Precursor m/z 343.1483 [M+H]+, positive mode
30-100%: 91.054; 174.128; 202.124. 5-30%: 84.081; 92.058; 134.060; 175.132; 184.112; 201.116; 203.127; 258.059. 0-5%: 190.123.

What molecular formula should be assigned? C19H22N2O2S. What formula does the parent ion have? C19H23N2O2S+. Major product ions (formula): 258.059 C14H12NO2S+; 202.124 C13H16NO+; 174.128 C12H16N+; 91.054 C7H7+; 84.081 C5H10N+. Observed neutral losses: C5H11N (piperidine) to 258.059. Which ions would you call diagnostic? 91.054 = benzyl/tropylium, 84.081 = tetrahydropyridinium (piperidine type). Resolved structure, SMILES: c1(C(=O)N2CCCCC2)ccc(CNC(=O)Cc2ccsc2)cc1. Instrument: Bruker timsTOF Pro 2. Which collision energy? 40 eV. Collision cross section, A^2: 187.5.
